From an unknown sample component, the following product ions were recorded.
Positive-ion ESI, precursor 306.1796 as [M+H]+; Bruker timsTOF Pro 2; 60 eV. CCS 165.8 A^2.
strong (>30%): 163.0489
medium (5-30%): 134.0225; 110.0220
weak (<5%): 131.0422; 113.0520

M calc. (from [M+H]+): 306.1796 - 1.0073 = 305.1723 Da
Formula: C14H22F3N3O, +2.7 ppm, RDBE 4 (one of 15 candidates at 10 ppm).
With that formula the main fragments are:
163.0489 C6H6F3N2+, loss of C8H17NO
134.0225 C5H3F3N+, loss of C9H20N2O
Substructure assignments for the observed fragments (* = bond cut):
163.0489 *Cc1cnn(C)c1C(F)(F)F
Hence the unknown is CN(Cc1cnn(C)c1C(F)(F)F)C1CCC(CO)CC1, corresponding to C14H22F3N3O.
